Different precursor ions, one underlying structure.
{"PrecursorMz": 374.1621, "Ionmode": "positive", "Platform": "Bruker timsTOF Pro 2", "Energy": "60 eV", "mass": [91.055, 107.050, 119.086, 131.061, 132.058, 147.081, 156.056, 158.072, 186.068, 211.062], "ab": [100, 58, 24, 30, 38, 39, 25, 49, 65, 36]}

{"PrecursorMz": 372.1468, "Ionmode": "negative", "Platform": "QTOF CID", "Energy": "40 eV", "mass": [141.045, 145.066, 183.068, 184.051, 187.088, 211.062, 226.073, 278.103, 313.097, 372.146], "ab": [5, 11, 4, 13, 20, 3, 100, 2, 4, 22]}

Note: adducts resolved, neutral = 373.1548 from 374.1621 as [M+H]+, 373.1541 from 372.1468 as [M-H]-.
{"formula": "C21H19N5O2", "fragments": "from the [M+H]+ precursor, 211.062 C11H7N4O+; 147.081 C10H11O+; 119.086 C9H11+; 107.050 C7H7O+; 91.055 C7H7+", "name": "1-phenyl-6-[(2,3,4,5-tetrahydro-1-benzoxepin-5-yl)amino]-1H,4H,5H-pyrazolo[3,4-d]pyrimidin-4-one", "smiles": "O=c1[nH]c(NC2CCCOc3ccccc32)nc2c1cnn2-c1ccccc1"}
